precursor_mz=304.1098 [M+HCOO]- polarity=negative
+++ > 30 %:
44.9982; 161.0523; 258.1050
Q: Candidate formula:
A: C14H14FN3O
Q: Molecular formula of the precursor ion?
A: C15H15FN3O3-
Q: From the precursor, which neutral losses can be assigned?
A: CH2O2 (formic acid from the adduct) to 258.1050
Q: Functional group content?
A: amide, benzene ring, pyrazole, aryl fluoride
Q: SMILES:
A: O=C(NCC1CC1)c1cc(-c2ccn[nH]2)ccc1F
Q: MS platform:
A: Orbitrap ID-X
Q: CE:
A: 20% (normalized)
